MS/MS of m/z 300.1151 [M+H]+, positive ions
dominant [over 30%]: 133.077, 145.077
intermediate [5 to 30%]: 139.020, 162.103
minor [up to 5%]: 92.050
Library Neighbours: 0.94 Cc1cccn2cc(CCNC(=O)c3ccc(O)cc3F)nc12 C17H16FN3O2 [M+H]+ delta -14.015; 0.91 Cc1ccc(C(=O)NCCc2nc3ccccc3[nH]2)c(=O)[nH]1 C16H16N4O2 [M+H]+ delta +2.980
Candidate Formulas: C9H14FN9S (+0.4 ppm), C16H14FN3O2 (+2.7 ppm), C14H19FNO3P (-2.8 ppm); 31 CHNOPSFCl formulas within 10 ppm
Formula: C16H14FN3O2
Precursor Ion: C16H15FN3O2+
Fragments: 139.020 C7H4FO2+
Smiles: c1cccc2[nH]c(CCNC(=O)c3c(O)cccc3F)nc12
Instrument: Bruker timsTOF Pro 2
Collision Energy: 40 eV
Ccs: 168.8
